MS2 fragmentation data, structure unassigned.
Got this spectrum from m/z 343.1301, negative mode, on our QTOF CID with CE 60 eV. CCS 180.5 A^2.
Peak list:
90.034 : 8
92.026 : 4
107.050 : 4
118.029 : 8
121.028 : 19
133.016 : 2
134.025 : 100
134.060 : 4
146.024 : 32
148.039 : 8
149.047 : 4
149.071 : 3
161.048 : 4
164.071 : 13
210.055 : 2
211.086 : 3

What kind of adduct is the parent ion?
[M-H]-
Any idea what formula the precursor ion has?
C18H19N2O5-
Any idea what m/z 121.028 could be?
C7H5O2-
Give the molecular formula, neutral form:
C18H20N2O5
Predicted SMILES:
C(=O)(O)c1ccc(C(=O)N(C)Cc2ccc(OC)cc2OC)nc1C
Best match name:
6-{[(2,4-dimethoxyphenyl)methyl](methyl)carbamoyl}-2-methylpyridine-3-carboxylic acid
